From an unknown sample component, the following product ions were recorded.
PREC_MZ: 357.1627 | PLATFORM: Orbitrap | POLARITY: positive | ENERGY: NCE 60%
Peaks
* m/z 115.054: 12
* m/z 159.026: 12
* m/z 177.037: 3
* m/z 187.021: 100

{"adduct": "[M+H]+", "neutral_mass": "356.1558", "precursor_ion": "C20H25N2O2S+", "fragments": "187.021 C11H7OS+, 159.026 C10H7S+", "formula": "C20H24N2O2S", "rdbe": "10", "groups": "amide; tertiary amine; benzene ring; thiophene", "smiles": "C1CN(C2CCOC2)CCCN1C(=O)c1ccc(-c2ccsc2)cc1"}
